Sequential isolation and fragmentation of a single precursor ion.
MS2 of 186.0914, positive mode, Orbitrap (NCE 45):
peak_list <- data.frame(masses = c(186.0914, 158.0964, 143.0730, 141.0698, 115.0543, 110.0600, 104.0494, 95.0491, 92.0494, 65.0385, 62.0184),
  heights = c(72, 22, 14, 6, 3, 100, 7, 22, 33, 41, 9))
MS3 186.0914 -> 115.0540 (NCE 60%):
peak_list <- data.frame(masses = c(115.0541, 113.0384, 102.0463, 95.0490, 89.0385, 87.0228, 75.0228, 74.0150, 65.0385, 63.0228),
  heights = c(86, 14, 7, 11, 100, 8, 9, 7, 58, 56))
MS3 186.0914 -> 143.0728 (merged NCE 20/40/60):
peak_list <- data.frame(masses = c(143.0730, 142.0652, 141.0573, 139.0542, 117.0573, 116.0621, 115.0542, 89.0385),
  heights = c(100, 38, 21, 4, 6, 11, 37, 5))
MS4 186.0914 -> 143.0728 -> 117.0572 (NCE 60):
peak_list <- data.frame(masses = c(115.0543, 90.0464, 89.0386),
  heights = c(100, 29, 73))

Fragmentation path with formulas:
C12H12NO+ -(C2H3O)-> C10H9N+ -(C2H2)-> C8H7N+
1. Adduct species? [M+H]+
2. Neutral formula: C12H11NO
3. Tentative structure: Cc1ccc(=O)n(-c2ccccc2)c1
4. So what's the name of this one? Pirfenidone
